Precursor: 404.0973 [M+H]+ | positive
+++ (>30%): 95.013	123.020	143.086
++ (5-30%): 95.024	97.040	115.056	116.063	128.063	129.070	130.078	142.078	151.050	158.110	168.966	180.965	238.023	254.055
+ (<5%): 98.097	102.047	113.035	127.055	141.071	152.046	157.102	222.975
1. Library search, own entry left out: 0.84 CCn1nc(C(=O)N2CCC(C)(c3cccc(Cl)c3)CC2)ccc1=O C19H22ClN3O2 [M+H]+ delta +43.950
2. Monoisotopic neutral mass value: 403.0895
3. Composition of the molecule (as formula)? C19H22BrN3O2
4. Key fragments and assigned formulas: 151.050 C7H7N2O2+, 143.086 C11H11+, 130.078 C10H10+, 123.020 C5H3N2O2+, 95.024 C4H3N2O+
5. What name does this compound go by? 6-[4-(4-bromophenyl)-4-methylpiperidine-1-carbonyl]-2-ethyl-2,3-dihydropyridazin-3-one
6. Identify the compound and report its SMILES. c1(C(=O)N2CCC(C)(c3ccc(Br)cc3)CC2)ccc(=O)n(CC)n1
7. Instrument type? Bruker timsTOF Pro 2
8. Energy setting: 60 eV
9. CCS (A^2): 190.6
